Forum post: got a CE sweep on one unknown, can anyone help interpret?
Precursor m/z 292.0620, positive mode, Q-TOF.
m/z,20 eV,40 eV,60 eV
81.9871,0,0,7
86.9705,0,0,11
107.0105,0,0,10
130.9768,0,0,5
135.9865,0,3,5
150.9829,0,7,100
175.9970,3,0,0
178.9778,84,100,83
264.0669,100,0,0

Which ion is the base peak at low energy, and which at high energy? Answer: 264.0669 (C11H13F3NOS+) and 150.9829 (C5H2F3S+), respectively.
1. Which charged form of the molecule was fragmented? [M+H-NH3]+
2. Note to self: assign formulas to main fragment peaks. 264.0669 C11H13F3NOS+; 178.9778 C6H2F3OS+; 150.9829 C5H2F3S+
3. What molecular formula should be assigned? C12H15F3N2O2S
4. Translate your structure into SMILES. CC(C)(C)C(NC(=O)c1cscc1C(F)(F)F)C(N)=O
